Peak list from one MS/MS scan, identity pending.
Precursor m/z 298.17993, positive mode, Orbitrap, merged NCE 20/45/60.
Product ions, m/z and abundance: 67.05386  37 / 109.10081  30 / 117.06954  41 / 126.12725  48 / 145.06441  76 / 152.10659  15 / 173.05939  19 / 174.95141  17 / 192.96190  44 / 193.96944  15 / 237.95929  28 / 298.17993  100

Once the [M+H-H2O]+ adduct is accounted for, M = 298.17993 + 17.0033 = 315.1832 Da.
Filtering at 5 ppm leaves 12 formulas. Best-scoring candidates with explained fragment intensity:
C9H23F2N7O3 +0.6 ppm, 57%
C19H25NO3 -0.7 ppm, 72%
C14H26ClN5O +2.0 ppm, 63%
C13H26N5O2P +2.6 ppm, 67%
C12H22FN7O2 +4.2 ppm, 67%
With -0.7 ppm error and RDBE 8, C19H25NO3 fits the fragments better than the alternatives.
Main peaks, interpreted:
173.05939 C11H9O2+, loss of C8H15N
152.10659 C9H14NO+, loss of C10H10O
145.06441 C10H9O+, loss of C9H15NO
126.12725 C8H16N+, loss of C11H8O2
117.06954 C9H9+, loss of C10H15NO2
109.10081 C8H13+, loss of C11H11NO2
67.05386 C5H7+, loss of C14H17NO2
Fragmentation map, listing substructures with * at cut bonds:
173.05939 *C(=O)CC(Cc1ccccc1)C(*)=O
152.10659 *C(=O)N1CC2CCCCC2C1
126.12725 *N1CC2CCCCC2C1
117.06954 *CC(*)Cc1ccccc1
Compound: Mitiglinide. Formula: C19H25NO3. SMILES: O=C(O)C(CC(=O)N1CC2CCCCC2C1)Cc1ccccc1.
Compound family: Phenylpropanoids and polyketides / Phenylpropanoic acids
